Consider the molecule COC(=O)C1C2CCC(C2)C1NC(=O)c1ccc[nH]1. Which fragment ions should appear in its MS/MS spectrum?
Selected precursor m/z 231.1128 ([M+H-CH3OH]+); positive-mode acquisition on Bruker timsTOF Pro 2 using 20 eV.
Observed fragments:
STRONG, >30%:
94.0292 [C5H4NO+], 231.1134 [C13H15N2O2+]
MEDIUM, 5-30%:
138.0921 [C8H12NO+], 121.0653 [C8H9O+], 188.1076 [C12H14NO+], 164.0717 [C9H10NO2+], 122.0604 [C7H8NO+]
WEAK, <5%:
93.0338 [C6H5O+], 72.0453 [C3H6NO+], 110.0964 [C7H12N+]
